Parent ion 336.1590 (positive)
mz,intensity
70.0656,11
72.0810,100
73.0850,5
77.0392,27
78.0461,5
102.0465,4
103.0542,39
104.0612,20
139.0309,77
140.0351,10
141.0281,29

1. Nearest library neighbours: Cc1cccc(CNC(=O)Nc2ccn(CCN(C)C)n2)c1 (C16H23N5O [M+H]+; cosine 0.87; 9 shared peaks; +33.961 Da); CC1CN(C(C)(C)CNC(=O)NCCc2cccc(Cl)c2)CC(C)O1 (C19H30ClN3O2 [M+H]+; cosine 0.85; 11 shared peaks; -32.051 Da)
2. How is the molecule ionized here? [M+H]+
3. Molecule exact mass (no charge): 335.1513
4. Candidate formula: C16H22ClN5O
5. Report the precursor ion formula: C16H23ClN5O+
6. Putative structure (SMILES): Cc1cc(CNC(=O)Nc2ccn(CCN(C)C)n2)ccc1Cl
7. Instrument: Bruker timsTOF Pro 2
8. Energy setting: 60 eV
9. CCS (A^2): 181.6
